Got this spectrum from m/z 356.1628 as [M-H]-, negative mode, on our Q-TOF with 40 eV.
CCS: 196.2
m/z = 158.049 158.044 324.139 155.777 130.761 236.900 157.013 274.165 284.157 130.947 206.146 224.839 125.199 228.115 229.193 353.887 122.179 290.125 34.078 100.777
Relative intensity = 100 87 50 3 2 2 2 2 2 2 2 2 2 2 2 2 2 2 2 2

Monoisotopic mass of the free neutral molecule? 357.1689. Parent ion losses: CH4O (methanol) to 324.139. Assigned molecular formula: C19H23N3O4. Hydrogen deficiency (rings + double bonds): 10. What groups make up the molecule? carboxylic acid; amide; methoxy; benzene ring; piperidine; pyrazole. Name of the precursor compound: 3-{1-[1-(4-methoxyphenyl)-1H-pyrazole-3-carbonyl]piperidin-2-yl}propanoic acid. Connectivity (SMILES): C1CCCN(C(=O)c2ccn(-c3ccc(OC)cc3)n2)C1CCC(=O)O.
